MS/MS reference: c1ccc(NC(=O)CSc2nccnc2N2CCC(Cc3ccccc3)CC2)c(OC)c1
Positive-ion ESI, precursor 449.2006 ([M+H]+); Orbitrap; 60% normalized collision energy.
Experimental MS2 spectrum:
91.054(394) "C7H7+",129.070(786) "C10H9+",140.028(600) "C5H6N3S+",154.043(752) "C6H8N3S+",180.059(304) "C8H10N3S+",206.075(308) "C10H12N3S+",284.122(1000) "C16H18N3S+",298.138(425) "C17H20N3S+"
